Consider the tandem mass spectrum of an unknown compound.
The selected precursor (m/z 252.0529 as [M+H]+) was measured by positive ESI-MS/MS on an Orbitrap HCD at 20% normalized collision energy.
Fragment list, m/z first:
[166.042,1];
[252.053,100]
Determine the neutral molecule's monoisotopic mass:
251.0462
Composition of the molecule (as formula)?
C11H10ClN3O2
Double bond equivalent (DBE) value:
8
Functional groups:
carboxylic acid; benzene ring; aryl chloride
Give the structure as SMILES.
CCc1nc(C(=O)O)nn1-c1ccccc1Cl
